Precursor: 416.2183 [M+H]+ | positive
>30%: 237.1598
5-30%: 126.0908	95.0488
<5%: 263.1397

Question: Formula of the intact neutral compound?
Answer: C22H29N3O5
Question: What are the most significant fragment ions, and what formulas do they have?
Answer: 237.1598 C13H21N2O2+, 126.0908 C7H12NO+, 95.0488 C6H7O+
Question: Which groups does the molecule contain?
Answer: ester; amide; methoxy; piperidine; furan
Question: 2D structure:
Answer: COC(=O)c1c(C)[nH]c(C(=O)N2CCC(CC(=O)NCc3ccc(C)o3)CC2)c1C
Question: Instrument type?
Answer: Orbitrap ID-X
Question: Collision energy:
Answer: 20% (normalized)
